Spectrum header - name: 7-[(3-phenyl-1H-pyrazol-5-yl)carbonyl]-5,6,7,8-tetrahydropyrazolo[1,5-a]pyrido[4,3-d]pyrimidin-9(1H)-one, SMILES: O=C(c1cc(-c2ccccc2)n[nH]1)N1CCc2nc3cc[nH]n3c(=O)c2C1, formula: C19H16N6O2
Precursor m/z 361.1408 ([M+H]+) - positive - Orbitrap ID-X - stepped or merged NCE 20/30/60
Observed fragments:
mass | relative abundance | Ion
80.049 | 0.14 | 
119.060 | 0.08 | 
146.071 | 0.34 | C8H8N3+
162.066 | 0.09 | C8H8N3O+
174.066 | 1.00 | C9H8N3O+
188.082 | 0.20 | C10H10N3O+
189.066 | 0.41 | 
361.140 | 0.28 | C19H17N6O2+
